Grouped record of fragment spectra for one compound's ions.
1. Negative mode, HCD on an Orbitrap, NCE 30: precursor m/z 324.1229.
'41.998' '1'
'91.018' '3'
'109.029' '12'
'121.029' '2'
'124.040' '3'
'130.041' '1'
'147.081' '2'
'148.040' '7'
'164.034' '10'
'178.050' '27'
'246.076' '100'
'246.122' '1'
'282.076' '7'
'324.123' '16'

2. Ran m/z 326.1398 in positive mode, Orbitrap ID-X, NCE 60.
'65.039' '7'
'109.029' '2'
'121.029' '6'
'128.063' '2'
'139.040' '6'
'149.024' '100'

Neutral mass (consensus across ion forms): 325.1302 from 324.1229 as [M-H]-, 325.1325 from 326.1398 as [M+H]+
{"formula": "C19H19NO4", "fragments": "from the [M+H]+ precursor, 149.024 C8H5O3+, 121.029 C7H5O2+, 65.039 C5H5+", "smiles": "C(=O)(NCC(O)(c1ccccc1)C1CC1)c1ccc2c(c1)OCO2"}
